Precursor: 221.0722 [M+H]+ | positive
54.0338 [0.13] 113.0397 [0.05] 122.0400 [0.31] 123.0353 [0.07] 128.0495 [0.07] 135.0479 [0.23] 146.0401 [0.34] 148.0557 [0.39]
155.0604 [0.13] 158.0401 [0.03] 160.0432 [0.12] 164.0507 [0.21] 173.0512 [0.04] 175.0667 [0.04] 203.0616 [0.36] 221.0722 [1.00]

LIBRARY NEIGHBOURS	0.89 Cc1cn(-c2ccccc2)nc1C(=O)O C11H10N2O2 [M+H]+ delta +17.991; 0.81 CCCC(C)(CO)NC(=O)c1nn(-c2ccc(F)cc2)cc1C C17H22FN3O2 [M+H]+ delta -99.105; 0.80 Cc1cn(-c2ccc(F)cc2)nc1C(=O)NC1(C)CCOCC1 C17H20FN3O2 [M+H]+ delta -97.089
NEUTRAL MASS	220.0648
FORMULA	C11H9FN2O2
FRAGMENTS	203.0616 C11H8FN2O+; 173.0512 C10H6FN2+; 160.0432 C9H5FN2+; 155.0604 C10H7N2+; 146.0401 C9H5FN+
SMILES	Cc1cn(-c2ccc(F)cc2)nc1C(=O)O
NAME	1-(4-fluorophenyl)-4-methyl-1H-pyrazole-3-carboxylic acid
INSTRUMENT	Orbitrap ID-X
COLLISION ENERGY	NCE 45
